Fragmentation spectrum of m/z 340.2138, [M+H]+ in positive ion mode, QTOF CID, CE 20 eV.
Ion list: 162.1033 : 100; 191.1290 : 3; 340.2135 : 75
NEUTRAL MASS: 339.2059
FORMULA: C19H25N5O
PRECURSOR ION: C19H26N5O+
SMILES: O=C(CNCC1CCCN1c1cccnn1)NCCc1ccccc1
NAME: N-(2-phenylethyl)-2-({[1-(pyridazin-3-yl)pyrrolidin-2-yl]methyl}amino)acetamide
